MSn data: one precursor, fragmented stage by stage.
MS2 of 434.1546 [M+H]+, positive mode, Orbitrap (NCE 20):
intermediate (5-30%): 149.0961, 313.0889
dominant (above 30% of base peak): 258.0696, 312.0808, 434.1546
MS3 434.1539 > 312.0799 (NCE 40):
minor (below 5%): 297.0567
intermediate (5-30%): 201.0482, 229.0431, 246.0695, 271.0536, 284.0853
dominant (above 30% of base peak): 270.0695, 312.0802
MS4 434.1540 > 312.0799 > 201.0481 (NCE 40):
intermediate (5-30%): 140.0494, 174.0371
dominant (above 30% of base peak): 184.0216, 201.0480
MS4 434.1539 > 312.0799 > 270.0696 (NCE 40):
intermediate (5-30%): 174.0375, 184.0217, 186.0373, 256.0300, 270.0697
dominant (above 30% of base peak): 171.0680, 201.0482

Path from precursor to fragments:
C24H24N3O3S+ -(C8H10O)-> C16H14N3O2S+ -(C5H5NO2)-> C11H9N2S+
C24H24N3O3S+ -(C8H10O)-> C16H14N3O2S+ -(C2H2O)-> C14H12N3OS+
FORMULA	C24H23N3O3S
SMILES	Cc1ccc(C)c(OC(C)C(=O)Nc2ccc(-c3csc4nc(C)cc(=O)n34)cc2)c1
